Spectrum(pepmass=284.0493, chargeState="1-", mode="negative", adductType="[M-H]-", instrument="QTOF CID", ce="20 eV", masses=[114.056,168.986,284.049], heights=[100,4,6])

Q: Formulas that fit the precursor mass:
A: C13H13ClFNO3 (-0.8 ppm), C22H7N (-4.5 ppm), C12H10F3N3S (+6.4 ppm); 40 CHNOPSFCl formulas within 10 ppm
Q: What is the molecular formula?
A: C13H13ClFNO3
Q: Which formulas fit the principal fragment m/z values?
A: 168.986 C8H3ClFO-; 114.056 C5H8NO2-
Q: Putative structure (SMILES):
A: O=C(O)C1CCCN1C(=O)Cc1c(F)cccc1Cl
